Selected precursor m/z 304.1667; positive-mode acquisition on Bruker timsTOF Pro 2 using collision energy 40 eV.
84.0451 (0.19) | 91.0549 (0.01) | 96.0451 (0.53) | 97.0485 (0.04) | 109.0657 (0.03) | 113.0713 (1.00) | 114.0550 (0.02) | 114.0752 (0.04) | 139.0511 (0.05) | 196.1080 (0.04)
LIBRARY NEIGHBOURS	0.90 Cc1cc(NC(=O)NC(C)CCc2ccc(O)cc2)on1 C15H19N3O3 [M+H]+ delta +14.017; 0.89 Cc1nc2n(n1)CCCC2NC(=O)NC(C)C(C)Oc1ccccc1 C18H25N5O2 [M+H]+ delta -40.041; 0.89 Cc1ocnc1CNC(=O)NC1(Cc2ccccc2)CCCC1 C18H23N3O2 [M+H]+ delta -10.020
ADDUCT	[M+H]+
CANDIDATE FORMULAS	C14H26NO4P (-1.7 ppm), C16H21N3O3 (+3.7 ppm), C11H21F4N3O2 (+8.0 ppm), C9H18FN9O2 (+8.8 ppm); 22 CHNOPSFCl formulas within 10 ppm
FORMULA	C16H21N3O3
FRAGMENTS	196.1080 C9H14N3O2+, 139.0511 C6H7N2O2+, 113.0713 C5H9N2O+, 96.0451 C5H6NO+, 84.0451 C4H6NO+
SMILES	Cc1cc(CNC(=O)NCC(C)Oc2ccccc2C)no1
